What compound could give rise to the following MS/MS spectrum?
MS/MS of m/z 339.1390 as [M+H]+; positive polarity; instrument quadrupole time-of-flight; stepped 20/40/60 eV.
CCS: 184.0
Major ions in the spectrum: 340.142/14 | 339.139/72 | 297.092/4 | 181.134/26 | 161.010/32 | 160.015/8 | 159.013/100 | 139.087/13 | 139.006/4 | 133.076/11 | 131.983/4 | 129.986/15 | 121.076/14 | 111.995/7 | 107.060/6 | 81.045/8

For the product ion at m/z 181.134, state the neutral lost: C6H4ClFN2
Empirical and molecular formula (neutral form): C16H20ClFN4O
IHD? 8
Predicted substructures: alcohol, aniline nitrogen, pyridine, pyrrolidine, pyrazole, aryl fluoride, aryl chloride
Inferred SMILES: CC(C)n1cc(C2CN(c3ncc(Cl)cc3F)CC2CO)cn1
